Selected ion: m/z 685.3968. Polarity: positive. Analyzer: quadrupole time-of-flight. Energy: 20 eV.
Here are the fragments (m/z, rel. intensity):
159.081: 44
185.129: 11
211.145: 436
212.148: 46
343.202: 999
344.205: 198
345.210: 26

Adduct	[2M+H]+
Formula	C20H26N2O3
Smiles	Cc1c(C(C)NC(=O)NC2CCCC3OCCC23)oc2ccccc12
